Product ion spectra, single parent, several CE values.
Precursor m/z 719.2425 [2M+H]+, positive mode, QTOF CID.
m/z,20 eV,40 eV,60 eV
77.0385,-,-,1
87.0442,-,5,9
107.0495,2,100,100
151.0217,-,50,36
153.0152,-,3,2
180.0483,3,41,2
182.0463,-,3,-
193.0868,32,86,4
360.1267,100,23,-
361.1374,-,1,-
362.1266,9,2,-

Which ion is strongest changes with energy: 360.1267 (C19H22NO4S+) at the low end, 107.0495 (C7H7O+) at the high end.
fragments: 360.1267 C19H22NO4S+; 193.0868 C11H13O3+; 180.0483 C9H10NOS+; 151.0217 C8H7OS+; 107.0495 C7H7O+
formula: C19H21NO4S
smiles: O=C(O)CCCOc1ccc(CNC(=O)c2cc3c(s2)CCC3)cc1
